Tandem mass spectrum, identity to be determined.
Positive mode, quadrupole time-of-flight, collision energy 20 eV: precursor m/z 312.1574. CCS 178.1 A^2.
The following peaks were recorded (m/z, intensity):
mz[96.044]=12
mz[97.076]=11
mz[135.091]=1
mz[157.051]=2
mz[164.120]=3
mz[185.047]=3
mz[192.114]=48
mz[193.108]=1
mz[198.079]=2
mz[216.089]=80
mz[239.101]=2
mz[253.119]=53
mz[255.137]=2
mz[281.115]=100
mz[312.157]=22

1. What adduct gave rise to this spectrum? [M+H]+
2. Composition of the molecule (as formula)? C15H17N7O
3. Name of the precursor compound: 6-{[(2S,3R)-2-(1,5-dimethyl-1H-pyrazol-4-yl)-1-methyl-5-oxopyrrolidin-3-yl]amino}pyridazine-3-carbonitrile
4. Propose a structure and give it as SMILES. c1cc(NC2CC(=O)N(C)C2c2cnn(C)c2C)nnc1C#N
